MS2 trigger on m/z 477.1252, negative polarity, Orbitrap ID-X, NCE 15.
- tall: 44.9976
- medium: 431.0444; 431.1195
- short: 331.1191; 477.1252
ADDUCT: [M+HCOO]-
NEUTRAL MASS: 432.1274
FORMULA: C22H25ClN2O3S
FRAGMENTS: 431.1195 C22H24ClN2O3S-
GROUPS: amide; aniline nitrogen; sulfonamide; benzene ring; aryl chloride
SMILES: c1cc(C(=O)NC2CC3CCC2C3)ccc1N(Cc1ccccc1Cl)S(C)(=O)=O
